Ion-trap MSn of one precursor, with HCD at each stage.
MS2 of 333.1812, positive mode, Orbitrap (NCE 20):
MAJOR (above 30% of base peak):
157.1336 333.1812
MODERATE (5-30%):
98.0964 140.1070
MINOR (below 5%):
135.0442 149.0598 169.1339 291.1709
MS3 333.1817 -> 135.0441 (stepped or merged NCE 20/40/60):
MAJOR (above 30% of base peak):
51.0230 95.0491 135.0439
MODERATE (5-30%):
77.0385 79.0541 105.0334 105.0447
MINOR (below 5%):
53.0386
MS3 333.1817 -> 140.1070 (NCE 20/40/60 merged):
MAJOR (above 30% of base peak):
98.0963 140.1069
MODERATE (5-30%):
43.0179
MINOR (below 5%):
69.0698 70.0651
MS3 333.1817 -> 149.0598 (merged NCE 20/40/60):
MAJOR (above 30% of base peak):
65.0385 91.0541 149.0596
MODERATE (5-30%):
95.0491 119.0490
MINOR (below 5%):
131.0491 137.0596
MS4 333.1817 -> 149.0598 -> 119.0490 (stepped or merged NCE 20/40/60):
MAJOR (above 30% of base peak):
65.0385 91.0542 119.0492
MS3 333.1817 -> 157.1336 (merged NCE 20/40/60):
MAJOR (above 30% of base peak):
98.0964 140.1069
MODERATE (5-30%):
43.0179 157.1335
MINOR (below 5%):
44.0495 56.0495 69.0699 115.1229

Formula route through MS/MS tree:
C18H25N2O4+ -(C10H18N2O2)-> C8H7O2+
C18H25N2O4+ -(C10H11NO3)-> C8H14NO+
C18H25N2O4+ -(C9H16N2O2)-> C9H9O2+ -(CH2O)-> C8H7O+
C18H25N2O4+ -(C10H8O3)-> C8H17N2O+
{"adduct": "[M+H]+", "formula": "C18H24N2O4", "smiles": "CC(=O)N1CCC(CNC(=O)CCc2cccc3c2OCO3)CC1"}
